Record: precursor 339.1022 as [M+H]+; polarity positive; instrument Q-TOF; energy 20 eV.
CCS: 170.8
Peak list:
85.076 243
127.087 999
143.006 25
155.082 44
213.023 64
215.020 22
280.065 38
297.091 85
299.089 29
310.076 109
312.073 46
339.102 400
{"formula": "C15H16ClFN4O2", "groups": "amide; primary amine; benzene ring; pyrrolidine; aryl fluoride; aryl chloride", "smiles": "CC(=O)N1CCC(N)(c2nc(Cc3c(F)cccc3Cl)no2)C1"}
